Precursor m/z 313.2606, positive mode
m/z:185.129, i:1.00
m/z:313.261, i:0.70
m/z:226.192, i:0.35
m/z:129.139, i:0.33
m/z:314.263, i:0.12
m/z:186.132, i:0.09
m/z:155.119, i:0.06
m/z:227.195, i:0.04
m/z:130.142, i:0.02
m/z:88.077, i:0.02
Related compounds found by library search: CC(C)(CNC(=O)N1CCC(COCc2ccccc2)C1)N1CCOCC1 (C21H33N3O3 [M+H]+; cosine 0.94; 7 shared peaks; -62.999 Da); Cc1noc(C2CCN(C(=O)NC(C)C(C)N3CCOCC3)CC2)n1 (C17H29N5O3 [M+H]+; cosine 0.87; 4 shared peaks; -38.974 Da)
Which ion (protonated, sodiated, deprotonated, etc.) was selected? [M+H]+
Deduce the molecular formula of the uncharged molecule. C16H32N4O2
Fragment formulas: 226.192 C12H24N3O+, 185.129 C9H17N2O2+, 155.119 C8H15N2O+, 129.139 C7H17N2+
Enter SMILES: CN(C)CC1CCN(C(=O)NCC(C)(C)N2CCOCC2)C1
Instrument: Bruker timsTOF Pro 2
Which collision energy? 20 eV
CCS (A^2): 181.3
